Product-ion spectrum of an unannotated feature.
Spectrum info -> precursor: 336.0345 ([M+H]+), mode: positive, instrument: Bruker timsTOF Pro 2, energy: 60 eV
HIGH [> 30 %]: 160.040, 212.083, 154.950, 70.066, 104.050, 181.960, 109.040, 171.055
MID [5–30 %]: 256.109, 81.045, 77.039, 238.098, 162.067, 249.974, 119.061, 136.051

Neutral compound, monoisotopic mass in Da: 335.0269
Write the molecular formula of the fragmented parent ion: C14H15BrN3O2+
Top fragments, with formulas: 256.109 C14H14N3O2+; 238.098 C14H12N3O+; 212.083 C12H10N3O+; 171.055 C10H7N2O+; 154.950 C6H4Br+; 81.045 C4H5N2+; 77.039 C6H5+; 70.066 C4H8N+
Peak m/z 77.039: C6H5+
Neutral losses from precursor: BrH (hydrogen bromide) to 256.109
Structurally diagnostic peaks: 77.039 = phenyl, 70.066 = pyrrolinium (proline/pyrrolidine immonium)
Neutral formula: C14H14BrN3O2
What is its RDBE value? 9
Functional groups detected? alcohol, benzene ring, pyrrolidine, pyrimidine, aryl bromide
Structural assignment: OC1CCN(c2cc(Oc3ccccc3Br)ncn2)C1
